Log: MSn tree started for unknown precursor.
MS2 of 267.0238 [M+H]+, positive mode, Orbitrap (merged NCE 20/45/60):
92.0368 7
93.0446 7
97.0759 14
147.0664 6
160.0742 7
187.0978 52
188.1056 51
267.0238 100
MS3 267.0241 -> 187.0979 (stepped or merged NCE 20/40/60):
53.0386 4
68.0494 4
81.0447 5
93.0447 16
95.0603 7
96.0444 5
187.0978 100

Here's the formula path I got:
C10H12BrN4+ -(BrH)-> C10H11N4+
{"formula": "C10H11BrN4", "smiles": "Brc1c[nH]c(-c2nnc3n2CCCC3)c1"}
